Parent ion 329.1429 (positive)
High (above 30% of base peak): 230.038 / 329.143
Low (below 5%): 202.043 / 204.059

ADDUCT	[M+H]+
FORMULA	C17H20N4OS
FRAGMENTS	230.038 C11H8N3OS+
SMILES	c1cc(-c2ccc(SCC(=O)NC3CCCCC3)nn2)ccn1
INSTRUMENT	Orbitrap ID-X
COLLISION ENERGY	NCE 20%
